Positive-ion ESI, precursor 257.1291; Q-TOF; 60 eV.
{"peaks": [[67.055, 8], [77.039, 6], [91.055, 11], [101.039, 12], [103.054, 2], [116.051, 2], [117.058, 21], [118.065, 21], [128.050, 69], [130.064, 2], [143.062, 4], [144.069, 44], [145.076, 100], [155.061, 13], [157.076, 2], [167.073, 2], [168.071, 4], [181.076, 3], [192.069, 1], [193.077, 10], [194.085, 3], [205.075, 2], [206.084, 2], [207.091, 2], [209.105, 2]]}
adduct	[M+H]+
candidate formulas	C10H19F3N2S (-1.1 ppm), C15H16N2O2 (+2.5 ppm), C13H21O3P (-3.9 ppm), C7H20N4O4S (+5.1 ppm), C11H22ClFO3 (-9.1 ppm); 18 CHNOPSFCl formulas within 10 ppm
formula	C15H16N2O2
fragments	145.076 C9H9N2+, 144.069 C9H8N2+, 128.050 C9H6N+
smiles	c12ncccc1cccc2NC(=O)C1CCOCC1
